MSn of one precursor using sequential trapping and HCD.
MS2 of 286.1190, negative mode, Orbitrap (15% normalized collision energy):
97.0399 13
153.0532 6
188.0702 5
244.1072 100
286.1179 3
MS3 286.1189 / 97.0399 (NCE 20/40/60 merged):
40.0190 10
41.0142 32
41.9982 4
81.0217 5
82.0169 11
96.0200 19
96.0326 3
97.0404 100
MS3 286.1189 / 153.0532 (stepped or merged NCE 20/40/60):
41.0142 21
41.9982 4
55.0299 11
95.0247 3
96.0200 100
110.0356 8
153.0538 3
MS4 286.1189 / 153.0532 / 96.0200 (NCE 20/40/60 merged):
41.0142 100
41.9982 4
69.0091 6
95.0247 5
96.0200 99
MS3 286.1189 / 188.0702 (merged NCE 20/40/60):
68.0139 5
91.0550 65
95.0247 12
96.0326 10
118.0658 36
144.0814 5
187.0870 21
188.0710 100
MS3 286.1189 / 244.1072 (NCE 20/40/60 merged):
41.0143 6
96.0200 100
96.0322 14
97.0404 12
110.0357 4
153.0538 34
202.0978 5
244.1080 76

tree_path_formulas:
C15H16N3O3-, minus C11H11NO2 gives C4H5N2O-
C15H16N3O3-, minus C9H9O gives C6H7N3O2-
C15H16N3O3-, minus C4H6N2O gives C11H10NO2-
C15H16N3O3-, minus C2H2O gives C13H14N3O2-
- Which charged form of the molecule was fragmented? [M-H]-
- So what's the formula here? C15H17N3O3
- Best-matching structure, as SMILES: CC(=O)NC(Cc1ccccc1)C(=O)Nc1cc(C)on1
